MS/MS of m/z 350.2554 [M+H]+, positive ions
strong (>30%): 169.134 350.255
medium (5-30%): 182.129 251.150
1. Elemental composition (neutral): C18H31N5O2
2. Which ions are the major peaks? 251.150 C12H19N4O2+, 182.129 C9H16N3O+, 169.134 C9H17N2O+
3. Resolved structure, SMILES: Cc1cc(CN2CCN(C(=O)NCCN3CCCC(C)C3)CC2)no1
4. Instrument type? Bruker timsTOF Pro 2
5. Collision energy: 20 eV
6. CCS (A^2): 187.2
